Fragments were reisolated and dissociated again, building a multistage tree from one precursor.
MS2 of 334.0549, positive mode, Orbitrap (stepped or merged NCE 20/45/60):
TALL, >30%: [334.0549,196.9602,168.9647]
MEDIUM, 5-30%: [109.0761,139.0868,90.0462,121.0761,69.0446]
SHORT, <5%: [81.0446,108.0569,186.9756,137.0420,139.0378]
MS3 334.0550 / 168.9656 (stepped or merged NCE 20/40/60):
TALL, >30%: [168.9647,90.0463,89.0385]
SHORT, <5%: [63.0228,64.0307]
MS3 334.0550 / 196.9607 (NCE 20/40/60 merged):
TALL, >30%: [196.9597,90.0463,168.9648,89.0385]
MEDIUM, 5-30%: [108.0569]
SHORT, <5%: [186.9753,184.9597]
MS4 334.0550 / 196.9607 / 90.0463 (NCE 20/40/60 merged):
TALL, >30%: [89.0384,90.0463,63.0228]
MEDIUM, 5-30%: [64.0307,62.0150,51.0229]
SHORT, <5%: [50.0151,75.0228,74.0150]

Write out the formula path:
C15H17BrN3O+, minus C8H11N3O gives C7H6Br+
C15H17BrN3O+, minus C7H11N3 gives C8H6BrO+, minus CBrO gives C7H6+
{"adduct": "[M+H]+", "formula": "C15H16BrN3O", "smiles": "Cc1c(Br)cccc1C(=O)N1CC(Cn2ccnc2)C1"}
